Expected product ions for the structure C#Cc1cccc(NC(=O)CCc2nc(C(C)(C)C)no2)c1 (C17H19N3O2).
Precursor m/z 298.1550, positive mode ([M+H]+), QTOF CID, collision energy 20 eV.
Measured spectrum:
118.0658	5%
125.0340	3%
172.0760	3%
181.0978	58%
200.0713	100%
224.0811	3%
280.1451	10%
298.1555	46%
